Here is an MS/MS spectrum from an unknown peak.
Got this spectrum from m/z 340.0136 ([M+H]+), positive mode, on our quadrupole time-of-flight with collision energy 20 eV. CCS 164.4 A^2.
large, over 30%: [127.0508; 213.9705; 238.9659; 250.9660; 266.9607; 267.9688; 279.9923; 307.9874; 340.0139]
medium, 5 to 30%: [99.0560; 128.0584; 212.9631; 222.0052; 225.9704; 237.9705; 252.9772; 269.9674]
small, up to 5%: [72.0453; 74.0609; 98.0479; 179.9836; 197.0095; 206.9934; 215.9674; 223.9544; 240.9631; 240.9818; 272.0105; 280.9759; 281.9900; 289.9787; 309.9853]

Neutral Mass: 339.0056
Precursor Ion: C11H10ClF3N3O2S+
Formula: C11H9ClF3N3O2S
Rdbe: 7
Smiles: COCc1nc(CSc2ncc(C(F)(F)F)cc2Cl)no1
